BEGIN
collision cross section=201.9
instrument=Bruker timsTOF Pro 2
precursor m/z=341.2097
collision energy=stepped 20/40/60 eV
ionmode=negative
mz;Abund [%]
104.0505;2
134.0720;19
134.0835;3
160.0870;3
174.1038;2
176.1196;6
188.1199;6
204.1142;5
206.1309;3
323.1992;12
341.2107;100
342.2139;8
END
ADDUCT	[M-H]-
FORMULA	C18H26N6O
GROUPS	alcohol
SMILES	CC(C)c1nnc(C2CC(O)C(CNc3cc4c(nn3)CCC4)C2)[nH]1
